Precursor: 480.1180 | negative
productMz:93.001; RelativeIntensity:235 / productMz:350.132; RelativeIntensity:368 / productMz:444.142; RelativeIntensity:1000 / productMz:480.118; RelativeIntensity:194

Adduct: [M+Cl]-
Formula: C22H24FN3O4S
Rdbe: 12
Smiles: C1CCN(S(=O)(=O)CC)c2ccc(NC(=O)C3CC(=O)N(c4ccc(F)cc4)C3)cc21
Instrument: Orbitrap ID-X
Collision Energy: NCE 15
